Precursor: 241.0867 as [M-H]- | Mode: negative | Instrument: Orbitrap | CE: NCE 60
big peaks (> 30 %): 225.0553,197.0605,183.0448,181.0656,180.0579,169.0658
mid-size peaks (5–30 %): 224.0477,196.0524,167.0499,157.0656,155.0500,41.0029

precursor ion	C15H13O3-
fragments	225.0553 C14H9O3-; 197.0605 C13H9O2-; 181.0656 C13H9O-; 180.0579 C13H8O-
formula	C15H14O3
class	Phenylpropanoids and polyketides > Stilbenes
np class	Shikimates and Phenylpropanoids; Stilbenoids
groups	phenol; methoxy; benzene ring
name	Thunalbene
smiles	COc1cc(O)cc(C=Cc2cccc(O)c2)c1
reported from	Pholidota chinensis
